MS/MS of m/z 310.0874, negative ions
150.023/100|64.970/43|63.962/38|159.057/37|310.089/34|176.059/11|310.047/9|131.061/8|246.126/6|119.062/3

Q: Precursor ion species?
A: [M-H]-
Q: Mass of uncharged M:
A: 311.0940
Q: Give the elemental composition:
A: C13H17N3O4S
Q: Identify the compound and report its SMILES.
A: Cc1[nH]nc(-c2ccc(S(=O)(=O)N3CCOCC3)o2)c1C
Q: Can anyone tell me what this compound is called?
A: 4-{[5-(3,4-DIMETHYL-1H-PYRAZOL-5-YL)FURAN-2-YL]SULFONYL}MORPHOLINE
Q: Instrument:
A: Orbitrap ID-X
Q: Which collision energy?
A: NCE 20/30/60 merged
